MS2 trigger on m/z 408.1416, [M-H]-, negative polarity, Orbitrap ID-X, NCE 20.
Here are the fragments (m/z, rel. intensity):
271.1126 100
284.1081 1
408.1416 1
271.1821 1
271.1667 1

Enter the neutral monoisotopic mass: 409.1489. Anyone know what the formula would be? C24H21F2NO3. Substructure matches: lactam, phenol, alcohol, benzene ring, aryl fluoride. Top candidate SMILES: O=C1C(CCC(O)c2ccc(F)cc2)C(c2ccc(O)cc2)N1c1ccc(F)cc1. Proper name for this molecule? 1-(4-Fluorophenyl)-3-(3-(4-fluorophenyl)-3-hydroxypropyl)-4-(4-hydroxyphenyl)azetidin-2-one.
